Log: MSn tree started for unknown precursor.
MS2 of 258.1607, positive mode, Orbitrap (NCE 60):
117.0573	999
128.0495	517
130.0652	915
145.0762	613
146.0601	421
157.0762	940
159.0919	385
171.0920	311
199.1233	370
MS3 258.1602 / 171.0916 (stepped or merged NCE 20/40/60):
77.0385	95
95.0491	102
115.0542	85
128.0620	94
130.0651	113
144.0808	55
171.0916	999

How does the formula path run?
C15H20N3O+, minus C4H9NO gives C11H11N2+
1. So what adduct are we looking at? [M+H]+
2. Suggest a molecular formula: C15H19N3O
3. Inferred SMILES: CC(=O)NCc1cn(-c2ccccc2)nc1C(C)C
